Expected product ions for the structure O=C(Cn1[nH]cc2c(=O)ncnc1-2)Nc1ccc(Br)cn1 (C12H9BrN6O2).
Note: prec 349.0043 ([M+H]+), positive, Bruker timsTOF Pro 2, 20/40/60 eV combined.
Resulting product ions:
122.0351(18%); 149.0463(100%) C6H5N4O+; 155.9444(16%) C5H3BrN+; 184.9711(32%) C6H6BrN2+; 212.9661(85%) C7H6BrN2O+
349.0052(26%) C12H10BrN6O2+
CCS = 172.4
